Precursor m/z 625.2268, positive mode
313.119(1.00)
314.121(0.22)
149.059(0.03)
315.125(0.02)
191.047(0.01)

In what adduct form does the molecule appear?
[2M+H]+
Suggest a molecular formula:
C17H16N2O4
PRECURSOR_FORMULA:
C34H33N4O8+
Inferred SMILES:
Cn1c(=O)oc2cc(NC(=O)c3cccc(OCC)c3)ccc21
Instrument:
Bruker timsTOF Pro 2
CE:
40 eV
CCS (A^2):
247.9
